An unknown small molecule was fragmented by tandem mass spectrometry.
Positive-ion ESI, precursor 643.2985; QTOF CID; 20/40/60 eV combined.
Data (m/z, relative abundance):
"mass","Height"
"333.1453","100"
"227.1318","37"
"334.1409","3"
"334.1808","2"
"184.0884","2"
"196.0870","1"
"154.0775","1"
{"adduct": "[2M+Na]+", "neutral_mass": "310.1554", "precursor_ion": "C26H38F2N12NaO4+", "formula": "C13H19FN6O2", "smiles": "Cc1noc(CN(C)CC2CC(F)CN2c2nnc(C)o2)n1"}
